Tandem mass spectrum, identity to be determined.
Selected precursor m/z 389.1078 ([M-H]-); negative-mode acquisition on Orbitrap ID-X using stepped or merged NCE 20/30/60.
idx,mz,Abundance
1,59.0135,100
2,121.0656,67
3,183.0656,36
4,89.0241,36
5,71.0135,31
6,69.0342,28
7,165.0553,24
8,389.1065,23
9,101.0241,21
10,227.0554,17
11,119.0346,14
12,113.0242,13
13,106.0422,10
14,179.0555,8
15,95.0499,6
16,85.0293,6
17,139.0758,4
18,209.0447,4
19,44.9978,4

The [M-H]- assignment implies a neutral mass of 389.1078 + 1.0073 = 390.1151 Da.
Only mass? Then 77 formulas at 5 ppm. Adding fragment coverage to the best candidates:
C15H17F3N4O5 -0.1 ppm, 100%
C13H14N10O5 +0.5 ppm, 100%
C17H23FO7S +0.6 ppm, 100%
C16H22O11 -2.9 ppm, 100%
Parsimony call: C16H22O11 (-2.9 ppm, RDBE 6) beats C13H14N10O5, which covers the fragments equally but needs more heteroatom kinds.
Interpretation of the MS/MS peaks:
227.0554 C10H11O6-, loss of an anhydrohexose (C6H10O5)
183.0656 C9H11O4-, loss of C7H10O7
165.0553 C9H9O3-, loss of C7H12O8
121.0656 C8H9O-, loss of C8H12O10
101.0241 C4H5O3-, loss of C12H16O8
89.0241 C3H5O3-, loss of C13H16O8
71.0135 C3H3O2-, loss of C13H18O9
69.0342 C4H5O-, loss of C12H16O10
59.0135 C2H3O2-, loss of C14H18O9; acetate or sugar cross-ring ion
Substructures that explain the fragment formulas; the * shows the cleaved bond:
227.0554 *OC1OC=C(C(=O)O)C2CC(=O)OC(C)C12
165.0553 *C1=COC(*)C2C(C)OC(=O)CC12
101.0241 *C(O)C(O)C(*)CO
Structural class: Organic oxygen compounds > Organooxygen compounds
The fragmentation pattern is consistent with CC1OC(=O)CC2C(C(=O)O)=COC(OC3OC(CO)C(O)C(O)C3O)C12, formula C16H22O11.
